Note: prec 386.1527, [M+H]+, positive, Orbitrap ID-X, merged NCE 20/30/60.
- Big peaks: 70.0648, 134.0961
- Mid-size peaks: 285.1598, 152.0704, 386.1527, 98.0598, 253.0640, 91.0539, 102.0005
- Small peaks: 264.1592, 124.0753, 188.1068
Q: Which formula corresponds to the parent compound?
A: C20H23N3O3S
Q: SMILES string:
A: Cc1ccc(N2CC(C(=O)N3CCC(Oc4nccs4)C3)CC2=O)cc1C
